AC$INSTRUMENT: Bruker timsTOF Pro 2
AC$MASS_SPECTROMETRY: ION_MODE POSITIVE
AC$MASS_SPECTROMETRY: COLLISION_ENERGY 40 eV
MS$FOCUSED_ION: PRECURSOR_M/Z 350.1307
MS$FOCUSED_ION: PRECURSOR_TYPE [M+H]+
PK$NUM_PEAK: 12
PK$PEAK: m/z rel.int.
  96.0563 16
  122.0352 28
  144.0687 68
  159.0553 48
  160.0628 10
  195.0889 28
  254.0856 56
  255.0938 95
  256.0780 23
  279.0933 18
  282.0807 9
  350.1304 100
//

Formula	C20H16FN3O2
Smiles	N#CCCCC(=O)Nc1ccc(Oc2ccc(F)cc2)c2ccncc12
